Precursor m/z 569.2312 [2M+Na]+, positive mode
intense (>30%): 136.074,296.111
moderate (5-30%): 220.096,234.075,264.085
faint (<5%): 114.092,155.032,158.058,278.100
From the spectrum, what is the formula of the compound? C12H19NO6. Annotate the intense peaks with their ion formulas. 296.111 C12H19NNaO6+; 264.085 C11H15NNaO5+; 234.075 C10H13NNaO4+; 220.096 C12H14NO3+; 158.058 C8H9NNaO+; 136.074 C6H11NNaO+. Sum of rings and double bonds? 4. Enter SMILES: C(=O)(O)C1(COC)CCCN1C(=O)C1COCCO1. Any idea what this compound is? 1-(1,4-dioxane-2-carbonyl)-2-(methoxymethyl)pyrrolidine-2-carboxylic acid. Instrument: Bruker timsTOF Pro 2. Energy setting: 60 eV. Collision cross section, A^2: 215.2.
